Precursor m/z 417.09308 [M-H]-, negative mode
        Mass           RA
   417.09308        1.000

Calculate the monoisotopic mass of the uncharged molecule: 418.1004. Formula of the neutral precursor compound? C19H23BrN4O2. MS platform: Orbitrap ID-X. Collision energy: NCE 20%.
